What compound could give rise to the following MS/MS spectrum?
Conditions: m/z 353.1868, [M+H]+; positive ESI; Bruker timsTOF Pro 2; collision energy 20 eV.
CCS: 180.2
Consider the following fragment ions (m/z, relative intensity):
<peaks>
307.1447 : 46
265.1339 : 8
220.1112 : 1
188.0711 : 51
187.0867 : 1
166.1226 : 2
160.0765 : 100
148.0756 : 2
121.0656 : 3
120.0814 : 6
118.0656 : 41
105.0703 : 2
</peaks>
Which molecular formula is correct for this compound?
C21H24N2O3
Structure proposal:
CCOCc1ccccc1CNC(=O)C1Cc2ccccc2N1C(C)=O
